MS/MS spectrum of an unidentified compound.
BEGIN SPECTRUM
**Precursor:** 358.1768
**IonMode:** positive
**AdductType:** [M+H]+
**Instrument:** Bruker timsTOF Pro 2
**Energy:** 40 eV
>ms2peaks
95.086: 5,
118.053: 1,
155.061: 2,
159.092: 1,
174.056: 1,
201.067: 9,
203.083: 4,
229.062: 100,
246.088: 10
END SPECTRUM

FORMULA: C19H23N3O4
SMILES: Cc1c(C(=O)O)cnn1-c1ccc(C(=O)NCC2CCCCC2O)cc1
